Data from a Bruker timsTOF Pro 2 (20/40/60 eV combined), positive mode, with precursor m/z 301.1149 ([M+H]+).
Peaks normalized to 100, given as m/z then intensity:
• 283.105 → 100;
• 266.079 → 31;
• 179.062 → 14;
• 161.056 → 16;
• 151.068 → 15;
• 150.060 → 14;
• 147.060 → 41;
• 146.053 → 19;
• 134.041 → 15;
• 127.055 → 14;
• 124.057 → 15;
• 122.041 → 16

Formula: C17H14F2N2O
Smiles: N#Cc1c(F)cccc1N1CC(O)CC1c1cccc(F)c1
